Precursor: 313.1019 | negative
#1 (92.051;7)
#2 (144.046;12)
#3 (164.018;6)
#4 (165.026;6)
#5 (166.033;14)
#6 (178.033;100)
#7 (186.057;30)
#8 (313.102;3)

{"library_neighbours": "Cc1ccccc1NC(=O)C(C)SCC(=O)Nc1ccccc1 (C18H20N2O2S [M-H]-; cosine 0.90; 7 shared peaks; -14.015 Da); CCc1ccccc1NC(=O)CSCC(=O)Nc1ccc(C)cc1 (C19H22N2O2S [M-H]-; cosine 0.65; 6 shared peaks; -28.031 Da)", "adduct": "[M-H]-", "neutral_mass": "314.1089", "candidate_formulas": "C8H20FN6O2PS (+0.5 ppm), C17H15F5 (-0.7 ppm), C17H18N2O2S (+0.9 ppm), C12H24FO4PS (-8.0 ppm), C19H16F2O2 (-8.5 ppm); 53 CHNOPSFCl formulas within 10 ppm", "formula": "C17H18N2O2S", "rdbe": "10", "smiles": "c1(NC(=O)C(C)SCC(=O)Nc2ccccc2)ccccc1", "instrument": "Bruker timsTOF Pro 2", "collision_energy": "20 eV", "ccs": "174.9"}
